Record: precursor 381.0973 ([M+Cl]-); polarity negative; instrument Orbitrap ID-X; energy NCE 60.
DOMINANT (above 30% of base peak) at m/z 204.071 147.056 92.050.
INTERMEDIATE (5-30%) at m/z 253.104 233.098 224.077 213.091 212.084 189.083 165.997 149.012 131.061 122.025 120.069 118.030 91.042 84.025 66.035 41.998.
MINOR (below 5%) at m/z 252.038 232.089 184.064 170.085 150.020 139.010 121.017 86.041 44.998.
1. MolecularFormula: C14H20F2N4O2S
2. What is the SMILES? CN=S(=O)(c1ccc(NC(=O)N2CCC(F)(F)C2)cc1)N(C)C
